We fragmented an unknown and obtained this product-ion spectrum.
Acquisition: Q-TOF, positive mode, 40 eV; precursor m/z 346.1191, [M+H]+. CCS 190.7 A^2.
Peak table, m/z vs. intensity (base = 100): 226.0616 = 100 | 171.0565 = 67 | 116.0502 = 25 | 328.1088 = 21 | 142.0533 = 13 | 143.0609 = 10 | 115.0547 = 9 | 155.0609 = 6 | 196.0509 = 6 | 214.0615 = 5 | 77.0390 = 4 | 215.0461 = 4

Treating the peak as [M+H]+ leaves a neutral of 346.1191 - 1.0073 = 345.1118 Da.
Accurate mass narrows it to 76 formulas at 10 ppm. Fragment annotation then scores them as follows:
C13H15N9OS -0.6 ppm, 100%
C20H15N3O3 +1.4 ppm, 100%
C10H13F2N9O3 +2.6 ppm, 100%
Tied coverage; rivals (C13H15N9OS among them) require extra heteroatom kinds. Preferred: C20H15N3O3, +1.4 ppm, RDBE 15.
Annotated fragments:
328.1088 C20H14N3O2+, loss of water (H2O)
226.0616 C12H8N3O2+, loss of C8H8O
214.0615 C11H8N3O2+, loss of C9H8O
196.0509 C11H6N3O+, loss of C9H10O2
171.0565 C10H7N2O+, loss of C10H9NO2
155.0609 C10H7N2+, loss of C10H9NO3
143.0609 C9H7N2+, loss of C11H9NO3
142.0533 C9H6N2+, loss of C11H10NO3
115.0547 C9H7+, loss of C11H9N3O3
Putative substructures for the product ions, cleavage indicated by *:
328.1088 *C(=O)c1cc(C(=O)NCC#Cc2ccccc2)n(-c2ccccc2)n1
226.0616 *CNC(=O)c1cc(C(*)=O)nn1-c1ccccc1
214.0615 *NC(=O)c1cc(C(*)=O)nn1-c1ccccc1
196.0509 *CNC(=O)c1cc(*)nn1-c1ccccc1
This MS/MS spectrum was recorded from O=C(O)c1cc(C(=O)NCC#Cc2ccccc2)n(-c2ccccc2)n1, which has the formula C20H15N3O3.
